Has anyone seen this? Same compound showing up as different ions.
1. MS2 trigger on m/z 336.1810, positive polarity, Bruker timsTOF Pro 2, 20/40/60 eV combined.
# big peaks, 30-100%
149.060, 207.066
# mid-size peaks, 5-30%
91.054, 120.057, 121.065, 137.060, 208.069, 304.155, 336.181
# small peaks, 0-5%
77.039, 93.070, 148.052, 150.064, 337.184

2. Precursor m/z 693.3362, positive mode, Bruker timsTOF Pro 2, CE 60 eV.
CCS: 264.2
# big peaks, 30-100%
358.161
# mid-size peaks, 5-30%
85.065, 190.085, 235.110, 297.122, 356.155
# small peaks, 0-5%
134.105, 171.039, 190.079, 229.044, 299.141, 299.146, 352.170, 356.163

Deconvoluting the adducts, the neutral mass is 335.1737 from 336.1810 as [M+H]+; 335.1735 from 693.3362 as [2M+Na]+.
Q: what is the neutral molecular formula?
C18H25NO5
Fragment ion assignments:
from the [M+H]+ precursor, 304.155 C17H22NO4+; 207.066 C11H11O4+; 149.060 C9H9O2+; 120.057 C8H8O+; 91.054 C7H7+
Give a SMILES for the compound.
COC1CCCCC1NC(=O)c1cc(C)c(OCC(=O)O)c(C)c1
